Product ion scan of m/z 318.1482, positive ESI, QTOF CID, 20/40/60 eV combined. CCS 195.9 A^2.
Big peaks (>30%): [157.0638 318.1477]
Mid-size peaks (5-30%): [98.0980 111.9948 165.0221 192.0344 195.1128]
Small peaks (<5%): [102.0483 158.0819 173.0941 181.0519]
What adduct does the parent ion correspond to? [M+H]+. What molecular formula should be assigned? C16H20ClN5. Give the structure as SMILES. CN1CC2CN(Cc3ccc(Cl)cc3-n3cncn3)CC2C1.
